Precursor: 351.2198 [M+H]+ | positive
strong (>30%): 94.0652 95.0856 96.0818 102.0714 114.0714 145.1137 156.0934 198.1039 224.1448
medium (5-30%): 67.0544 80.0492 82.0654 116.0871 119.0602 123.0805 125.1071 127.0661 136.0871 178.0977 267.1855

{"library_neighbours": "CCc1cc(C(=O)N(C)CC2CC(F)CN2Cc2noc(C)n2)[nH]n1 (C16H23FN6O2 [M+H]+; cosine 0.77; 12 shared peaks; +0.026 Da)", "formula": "C18H27FN4O2", "fragments": "224.1448 C13H19FNO+; 198.1039 C9H13FN3O+; 114.0714 C6H9FN+; 95.0856 C7H11+; 94.0652 C6H8N+", "rdbe": "7", "smiles": "Cc1nc(CN2CC(F)CC2CN(C)C(=O)CC2=CCCCC2)no1", "instrument": "Bruker timsTOF Pro 2", "collision_energy": "40 eV", "ccs": "184.5"}
